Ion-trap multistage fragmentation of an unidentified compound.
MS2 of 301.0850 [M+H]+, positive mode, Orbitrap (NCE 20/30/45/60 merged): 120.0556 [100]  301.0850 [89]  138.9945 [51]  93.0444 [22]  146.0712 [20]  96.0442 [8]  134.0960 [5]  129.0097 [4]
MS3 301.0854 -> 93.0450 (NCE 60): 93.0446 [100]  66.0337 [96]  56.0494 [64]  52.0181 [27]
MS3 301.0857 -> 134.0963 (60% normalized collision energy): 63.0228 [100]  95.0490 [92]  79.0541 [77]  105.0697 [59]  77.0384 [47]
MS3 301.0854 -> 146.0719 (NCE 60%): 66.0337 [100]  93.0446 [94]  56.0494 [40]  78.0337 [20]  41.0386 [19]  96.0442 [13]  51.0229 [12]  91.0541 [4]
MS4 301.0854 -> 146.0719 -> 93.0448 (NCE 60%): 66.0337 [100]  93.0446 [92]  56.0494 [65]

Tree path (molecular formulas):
C15H14ClN4O+ -(C7H6ClNO)-> C8H8N3+ -(C3H3N)-> C5H5N2+
Q: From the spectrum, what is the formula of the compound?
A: C15H13ClN4O
Q: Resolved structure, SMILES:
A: CC(NC(=O)c1ccc(Cl)cc1)c1nnc2ccccn12
